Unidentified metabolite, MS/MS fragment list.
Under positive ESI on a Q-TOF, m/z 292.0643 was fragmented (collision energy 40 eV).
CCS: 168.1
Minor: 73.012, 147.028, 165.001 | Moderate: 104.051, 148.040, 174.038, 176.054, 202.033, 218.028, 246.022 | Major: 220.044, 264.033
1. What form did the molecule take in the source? [M+H]+
2. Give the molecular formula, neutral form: C14H13NO4S
3. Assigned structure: O(CC)C(=O)c1sc(-c2cccc(C(=O)O)c2)nc1C
4. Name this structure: 3-[5-(ethoxycarbonyl)-4-methyl-1,3-thiazol-2-yl]benzoic acid
